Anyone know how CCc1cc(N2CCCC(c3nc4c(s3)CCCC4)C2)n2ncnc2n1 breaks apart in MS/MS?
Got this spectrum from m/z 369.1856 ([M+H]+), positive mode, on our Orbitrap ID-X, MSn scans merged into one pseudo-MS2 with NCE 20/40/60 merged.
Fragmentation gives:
152.0527,48 [C8H10NS+] | 176.0930,49 [C8H10N5+] | 177.0606,21 [C10H11NS+] | 178.0684,57 [C10H12NS+] | 191.0762,11 [C11H13NS+]
206.0997,100 [C12H16NS+] | 216.1244,49 [C11H14N5+] | 369.1852,67 [C19H25N6S+]
